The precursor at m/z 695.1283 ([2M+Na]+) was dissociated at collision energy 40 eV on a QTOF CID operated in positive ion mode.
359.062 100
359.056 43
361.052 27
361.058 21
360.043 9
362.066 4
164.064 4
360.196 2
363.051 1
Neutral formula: C16H17ClN2O2S.
